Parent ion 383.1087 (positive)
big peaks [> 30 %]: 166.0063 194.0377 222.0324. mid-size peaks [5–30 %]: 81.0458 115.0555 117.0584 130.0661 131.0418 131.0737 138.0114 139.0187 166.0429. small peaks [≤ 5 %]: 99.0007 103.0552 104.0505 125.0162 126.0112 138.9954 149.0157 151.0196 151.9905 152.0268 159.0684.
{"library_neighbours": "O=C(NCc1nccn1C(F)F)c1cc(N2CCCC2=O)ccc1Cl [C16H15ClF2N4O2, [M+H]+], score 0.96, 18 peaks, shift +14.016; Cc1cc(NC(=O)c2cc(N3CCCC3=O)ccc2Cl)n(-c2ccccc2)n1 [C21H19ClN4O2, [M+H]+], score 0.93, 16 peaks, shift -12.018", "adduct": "[M+H]+", "formula": "C17H17ClF2N4O2", "fragments": "222.0324 C11H9ClNO2+, 131.0418 C5H5F2N2+", "name": "2-chloro-N-{[1-(difluoromethyl)-1H-imidazol-2-yl]methyl}-N-methyl-5-(2-oxopyrrolidin-1-yl)benzamide", "smiles": "CN(Cc1nccn1C(F)F)C(=O)c1cc(N2CCCC2=O)ccc1Cl", "instrument": "Bruker timsTOF Pro 2", "collision_energy": "60 eV", "ccs": "176.2"}
